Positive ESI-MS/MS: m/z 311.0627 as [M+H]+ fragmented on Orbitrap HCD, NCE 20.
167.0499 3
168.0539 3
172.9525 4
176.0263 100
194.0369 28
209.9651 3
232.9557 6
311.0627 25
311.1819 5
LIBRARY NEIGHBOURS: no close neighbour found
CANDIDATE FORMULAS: C7H15ClN8S2 (+1.5 ppm), C14H15ClN2O2S (+3.7 ppm), C13H15N2O3PS (+4.3 ppm); 43 CHNOPSFCl formulas within 5 ppm
FORMULA: C14H15ClN2O2S
SMILES: Clc1ccc(CNC2CCS(=O)(=O)C2)c2ncccc12
